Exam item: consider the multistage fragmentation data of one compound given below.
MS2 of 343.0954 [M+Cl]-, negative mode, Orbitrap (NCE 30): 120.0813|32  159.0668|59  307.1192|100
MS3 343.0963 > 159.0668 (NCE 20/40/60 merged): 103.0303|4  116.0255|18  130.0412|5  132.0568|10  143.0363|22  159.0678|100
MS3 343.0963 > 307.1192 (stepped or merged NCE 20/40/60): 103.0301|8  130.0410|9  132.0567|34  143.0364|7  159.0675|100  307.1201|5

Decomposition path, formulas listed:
C17H16ClN4O2- -(C9H9ClO2)-> C8H7N4-
C17H16ClN4O2- -(ClH)-> C17H15N4O2-
1. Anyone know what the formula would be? C17H16N4O2
2. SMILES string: OC(CNc1ncnc2ncccc12)c1ccc2c(c1)CCO2
